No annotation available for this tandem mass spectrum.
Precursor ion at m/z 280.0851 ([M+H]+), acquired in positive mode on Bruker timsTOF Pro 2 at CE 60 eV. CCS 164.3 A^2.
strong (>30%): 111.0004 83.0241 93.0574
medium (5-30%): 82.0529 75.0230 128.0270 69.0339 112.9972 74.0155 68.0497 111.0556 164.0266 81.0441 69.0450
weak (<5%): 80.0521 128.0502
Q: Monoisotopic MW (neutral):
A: 279.0775
Q: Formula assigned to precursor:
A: C13H15ClN3O2+
Q: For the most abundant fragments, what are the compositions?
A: 111.0004 C6H4Cl+, 93.0574 C6H7N+, 83.0241 C3H3N2O+, 82.0529 C4H6N2+, 75.0230 C6H3+
Q: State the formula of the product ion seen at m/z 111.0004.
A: C6H4Cl+
Q: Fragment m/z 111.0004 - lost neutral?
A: C7H11N3O2
Q: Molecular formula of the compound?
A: C13H14ClN3O2
Q: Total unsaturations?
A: 8
Q: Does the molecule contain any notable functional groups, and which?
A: amide, benzene ring, aryl chloride
Q: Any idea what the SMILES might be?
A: Cc1noc(CCCC(=O)Nc2cccc(Cl)c2)n1
